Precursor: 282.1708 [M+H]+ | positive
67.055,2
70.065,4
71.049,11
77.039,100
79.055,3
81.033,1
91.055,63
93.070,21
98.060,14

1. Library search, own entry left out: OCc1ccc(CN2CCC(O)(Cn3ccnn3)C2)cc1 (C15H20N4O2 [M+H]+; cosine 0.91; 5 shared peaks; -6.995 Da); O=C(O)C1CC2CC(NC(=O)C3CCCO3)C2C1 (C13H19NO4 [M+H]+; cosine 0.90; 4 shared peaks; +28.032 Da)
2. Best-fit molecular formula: C15H23NO4
3. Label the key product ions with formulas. 98.060 C5H8NO+, 93.070 C7H9+, 91.055 C7H7+, 77.039 C6H5+, 71.049 C4H7O+
4. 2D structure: CCOC1(C(=O)NC2CC3CC(C(=O)O)CC32)CCC1
5. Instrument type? Bruker timsTOF Pro 2
6. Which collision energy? 60 eV
7. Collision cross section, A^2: 167.3
